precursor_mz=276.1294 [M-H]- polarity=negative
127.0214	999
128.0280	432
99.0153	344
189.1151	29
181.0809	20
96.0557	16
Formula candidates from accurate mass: C13H19N5S (+2.0 ppm), C10H20FN5OS (-2.1 ppm), C12H24ClN3S (-4.6 ppm), C15H20ClN3 (+7.6 ppm); 12 CHNOPSFCl formulas within 10 ppm. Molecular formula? C13H19N5S. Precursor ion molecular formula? C13H18N5S-. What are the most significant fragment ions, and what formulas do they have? 127.0214 C4H5N3S-. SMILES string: CCc1nnc(Sc2cc(C)nc(C(C)(C)C)n2)[nH]1. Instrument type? Bruker timsTOF Pro 2. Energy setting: 40 eV. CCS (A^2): 175.8.
